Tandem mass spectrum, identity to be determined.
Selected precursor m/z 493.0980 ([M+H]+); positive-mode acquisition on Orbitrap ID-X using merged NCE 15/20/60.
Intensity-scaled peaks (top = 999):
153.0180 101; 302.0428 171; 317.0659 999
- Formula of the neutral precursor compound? C22H20O13
- Substructures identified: carboxylic acid; phenol; alcohol; methoxy; glycoside; benzene ring
- Can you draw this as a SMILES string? COc1cc(-c2oc3cc(O)cc(O)c3c(=O)c2OC2OC(C(=O)O)C(O)C(O)C2O)ccc1O
- Assigned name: Isorhamnetin 3-glucuronide
